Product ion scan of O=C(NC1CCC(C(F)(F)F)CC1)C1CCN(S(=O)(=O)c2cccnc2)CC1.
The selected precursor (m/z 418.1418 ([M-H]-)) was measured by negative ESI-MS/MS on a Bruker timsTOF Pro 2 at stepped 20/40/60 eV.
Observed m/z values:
strong (>30%): 141.9964 [C5H4NO2S-] 157.0075 [C5H5N2O2S-] 418.1432 [C18H23F3N3O3S-]
medium (5-30%): 93.0455
weak (<5%): 78.0345 [C5H4N-] 94.0299 [C5H4NO-] 251.0481 398.1332 [C18H22F2N3O3S-]
CCS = 189.0
